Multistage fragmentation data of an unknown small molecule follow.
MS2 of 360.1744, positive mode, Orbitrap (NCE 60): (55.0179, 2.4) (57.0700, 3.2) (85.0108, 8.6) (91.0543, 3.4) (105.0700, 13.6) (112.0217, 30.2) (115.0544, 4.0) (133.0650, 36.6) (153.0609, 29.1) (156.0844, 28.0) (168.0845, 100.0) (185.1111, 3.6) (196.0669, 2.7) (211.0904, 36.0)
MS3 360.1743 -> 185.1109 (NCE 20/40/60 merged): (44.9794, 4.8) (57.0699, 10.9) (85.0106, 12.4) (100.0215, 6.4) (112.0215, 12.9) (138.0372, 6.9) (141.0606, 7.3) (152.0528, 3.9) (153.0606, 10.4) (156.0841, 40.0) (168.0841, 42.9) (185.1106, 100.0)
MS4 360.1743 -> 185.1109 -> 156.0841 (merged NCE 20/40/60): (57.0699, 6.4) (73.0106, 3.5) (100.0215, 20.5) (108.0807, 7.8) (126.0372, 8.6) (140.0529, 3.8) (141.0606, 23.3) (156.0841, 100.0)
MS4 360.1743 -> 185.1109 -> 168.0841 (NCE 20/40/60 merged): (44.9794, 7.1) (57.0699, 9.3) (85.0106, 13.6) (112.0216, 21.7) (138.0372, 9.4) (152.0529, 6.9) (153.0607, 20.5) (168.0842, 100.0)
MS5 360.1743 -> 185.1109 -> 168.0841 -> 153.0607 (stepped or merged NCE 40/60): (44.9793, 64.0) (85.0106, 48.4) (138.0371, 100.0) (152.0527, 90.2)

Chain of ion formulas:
C19H26N3O2S+ -(C10H9NO2)-> C9H17N2S+ -(CH3N)-> C8H14NS+
C19H26N3O2S+ -(C10H9NO2)-> C9H17N2S+ -(H3N)-> C9H14NS+ -(CH3)-> C8H11NS+
Which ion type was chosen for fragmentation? [M+H]+. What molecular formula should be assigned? C19H25N3O2S. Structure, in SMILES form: CC(C)(C)c1nc(CCNC(=O)NC2c3ccccc3CC2O)cs1.
